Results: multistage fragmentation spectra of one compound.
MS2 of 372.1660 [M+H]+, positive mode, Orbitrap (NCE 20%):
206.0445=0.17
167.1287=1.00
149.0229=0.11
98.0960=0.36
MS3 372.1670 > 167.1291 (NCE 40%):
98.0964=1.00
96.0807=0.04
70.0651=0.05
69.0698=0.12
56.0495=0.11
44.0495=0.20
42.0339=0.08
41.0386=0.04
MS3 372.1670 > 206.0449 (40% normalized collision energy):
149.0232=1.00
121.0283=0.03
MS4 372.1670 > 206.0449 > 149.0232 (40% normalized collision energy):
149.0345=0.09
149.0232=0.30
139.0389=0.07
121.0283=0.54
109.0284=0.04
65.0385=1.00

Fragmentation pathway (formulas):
C18H22N5O4+ -(C10H7NO4)-> C8H15N4+
C18H22N5O4+ -(C8H14N4)-> C10H8NO4+ -(C2H3NO)-> C8H5O3+
{"formula": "C18H21N5O4", "smiles": "O=C(NCC(=O)N1CCC(Cn2ccnn2)CC1)c1ccc2c(c1)OCO2"}
